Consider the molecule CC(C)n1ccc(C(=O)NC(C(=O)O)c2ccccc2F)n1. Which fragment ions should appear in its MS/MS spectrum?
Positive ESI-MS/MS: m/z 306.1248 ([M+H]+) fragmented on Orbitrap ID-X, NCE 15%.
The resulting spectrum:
Strong (over 30%) at m/z 260.1194 [C14H15FN3O+]	155.0814	137.0710 [C7H9N2O+]	124.0557 [C7H7FN+]	306.1249 [C15H17FN3O3+].
Medium (5 to 30%) at m/z 154.0975 [C7H12N3O+].
Weak (up to 5%) at m/z 95.0242 [C4H3N2O+]	288.1145 [C15H15FN3O2+]	153.0347 [C8H6FO2+].
